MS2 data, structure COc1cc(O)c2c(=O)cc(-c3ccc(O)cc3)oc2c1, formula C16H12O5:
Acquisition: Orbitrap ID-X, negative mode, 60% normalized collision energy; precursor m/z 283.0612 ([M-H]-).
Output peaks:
63.0236 27
65.0029 15
83.0135 16
107.0135 33
117.0343 54
148.0163 11
149.9955 8
151.0034 27
171.0448 9
172.0527 7
211.0394 29
212.0473 7
239.0342 36
240.0421 29
267.0290 14
268.0368 100
